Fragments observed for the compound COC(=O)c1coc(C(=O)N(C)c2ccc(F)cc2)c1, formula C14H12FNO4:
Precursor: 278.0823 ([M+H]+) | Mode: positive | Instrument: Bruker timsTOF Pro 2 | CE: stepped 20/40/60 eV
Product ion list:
85.0283 11
92.9972 45
120.9925 20
124.0562 42
152.0513 22
153.0189 82
278.0828 100
Ion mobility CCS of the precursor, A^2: 156.9
